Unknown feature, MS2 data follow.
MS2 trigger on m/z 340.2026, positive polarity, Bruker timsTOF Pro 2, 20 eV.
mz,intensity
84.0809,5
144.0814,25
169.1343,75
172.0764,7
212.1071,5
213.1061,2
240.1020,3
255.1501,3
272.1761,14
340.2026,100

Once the [M+H]+ adduct is accounted for, M = 340.2026 - 1.0073 = 339.1953 Da.
Exam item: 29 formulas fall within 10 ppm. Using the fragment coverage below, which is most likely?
C11H27FN7O2P +1.6 ppm, 93%
C20H25N3O2 +1.9 ppm, 99%
C10H23F2N9O2 +3.1 ppm, 81%
C13H22FN9O +6.5 ppm, 99%
C17H29N3O2S -8.0 ppm, 77%
Tied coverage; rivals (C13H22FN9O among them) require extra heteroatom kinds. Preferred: C20H25N3O2, +1.9 ppm, RDBE 10.
Fragment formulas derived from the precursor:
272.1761 C16H22N3O+, loss of C4H4O
255.1501 C16H19N2O+, loss of C4H7NO
212.1071 C14H14NO+, loss of C6H12N2O
172.0764 C11H10NO+, loss of C9H16N2O
169.1343 C9H17N2O+, loss of C11H9NO
144.0814 C10H10N+, loss of C10H16N2O2
84.0809 C5H10N+, loss of C15H16N2O2; tetrahydropyridinium (piperidine type)
Substructure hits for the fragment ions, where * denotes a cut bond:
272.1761 *NC1CCN(C(=O)Cc2c[nH]c3c(C)cccc23)CC1
255.1501 *C1CCN(C(=O)Cc2c[nH]c3c(C)cccc23)CC1
172.0764 *C(=O)Cc1c[nH]c2c(C)cccc12
169.1343 *N1CCC(NC(=O)C2CC2)CC1
The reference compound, Cc1cccc2c(CC(=O)N3CCC(NC(=O)C4CC4)CC3)c[nH]c12, has the formula C20H25N3O2.
